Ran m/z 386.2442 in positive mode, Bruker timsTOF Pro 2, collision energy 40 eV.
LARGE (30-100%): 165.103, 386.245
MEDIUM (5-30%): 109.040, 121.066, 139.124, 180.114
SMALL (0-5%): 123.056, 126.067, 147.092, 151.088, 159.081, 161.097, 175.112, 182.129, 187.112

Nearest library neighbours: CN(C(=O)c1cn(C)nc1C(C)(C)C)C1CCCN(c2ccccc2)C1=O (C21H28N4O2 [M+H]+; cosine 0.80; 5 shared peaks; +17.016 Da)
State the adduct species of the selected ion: [M+H]+
Candidate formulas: C15H31N9OS (-0.8 ppm), C22H31N3O3 (+1.0 ppm), C14H35N5O5S (+2.7 ppm), C19H38ClF2NS (-3.2 ppm); 43 CHNOPSFCl formulas within 10 ppm
Elemental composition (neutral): C22H31N3O3
What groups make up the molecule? amide, methoxy, benzene ring, pyrazole
Structure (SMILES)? COc1ccc(C2(CNC(=O)c3cn(C)nc3C(C)(C)C)CCOCC2)cc1
Assigned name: 3-tert-butyl-N-{[4-(4-methoxyphenyl)oxan-4-yl]methyl}-1-methyl-1H-pyrazole-4-carboxamide
